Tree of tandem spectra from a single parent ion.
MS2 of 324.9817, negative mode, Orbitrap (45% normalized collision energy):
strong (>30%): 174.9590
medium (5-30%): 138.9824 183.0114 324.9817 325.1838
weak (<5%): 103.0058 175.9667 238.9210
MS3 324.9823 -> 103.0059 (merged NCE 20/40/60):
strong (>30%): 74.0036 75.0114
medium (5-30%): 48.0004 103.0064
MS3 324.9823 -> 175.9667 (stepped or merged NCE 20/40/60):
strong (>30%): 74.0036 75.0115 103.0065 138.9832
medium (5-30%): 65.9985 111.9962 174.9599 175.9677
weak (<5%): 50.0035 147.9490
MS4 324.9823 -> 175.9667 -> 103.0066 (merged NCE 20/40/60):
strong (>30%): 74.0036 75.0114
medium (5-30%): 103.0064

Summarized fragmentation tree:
C10H11Cl2N2O4S- -(C4H7NO3S)-> C6H4Cl2NO- -(Cl2H3)-> C6HNO-
- Note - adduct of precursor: [M-H]-
- Molecular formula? C10H12Cl2N2O4S
- Top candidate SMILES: O=S(=O)(Nc1cc(O)c(Cl)cc1Cl)N1CCOCC1
